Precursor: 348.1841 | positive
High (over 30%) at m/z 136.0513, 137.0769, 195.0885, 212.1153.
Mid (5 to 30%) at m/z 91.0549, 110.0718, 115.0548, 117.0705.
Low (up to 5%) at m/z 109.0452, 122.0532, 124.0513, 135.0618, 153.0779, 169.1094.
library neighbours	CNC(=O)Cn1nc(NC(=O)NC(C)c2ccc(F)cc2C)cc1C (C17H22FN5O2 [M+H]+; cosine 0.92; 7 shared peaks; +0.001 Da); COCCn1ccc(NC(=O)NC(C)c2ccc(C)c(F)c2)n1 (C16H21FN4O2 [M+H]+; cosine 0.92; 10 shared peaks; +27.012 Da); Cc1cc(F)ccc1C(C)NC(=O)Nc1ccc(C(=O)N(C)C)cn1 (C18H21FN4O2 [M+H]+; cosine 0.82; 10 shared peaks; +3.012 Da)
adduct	[M+H]+
neutral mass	347.1758
formula	C17H22FN5O2
diagnostic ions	109.0452 = fluorobenzyl
smiles	N(C(=O)NC(C)c1ccc(C)c(F)c1)c1cc(C)n(CC(=O)NC)n1
instrument	Bruker timsTOF Pro 2
collision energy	stepped 20/40/60 eV
ccs	187.9
